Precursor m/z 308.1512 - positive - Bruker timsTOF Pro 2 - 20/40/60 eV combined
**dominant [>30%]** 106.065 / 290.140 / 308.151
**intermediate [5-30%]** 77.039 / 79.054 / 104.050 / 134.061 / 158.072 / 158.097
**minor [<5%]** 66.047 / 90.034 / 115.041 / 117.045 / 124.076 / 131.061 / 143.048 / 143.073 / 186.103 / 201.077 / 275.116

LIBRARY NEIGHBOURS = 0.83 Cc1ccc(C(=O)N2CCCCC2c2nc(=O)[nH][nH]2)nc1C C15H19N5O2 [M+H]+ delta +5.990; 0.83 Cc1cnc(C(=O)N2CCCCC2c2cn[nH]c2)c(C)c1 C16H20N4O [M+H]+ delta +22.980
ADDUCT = [M+H]+
NEUTRAL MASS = 307.1433
FORMULA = C17H17N5O
DIAGNOSTIC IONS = 77.039 = phenyl
SMILES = CCc1ccnc(C(=O)Nc2cccc(-c3ncn(C)n3)c2)c1
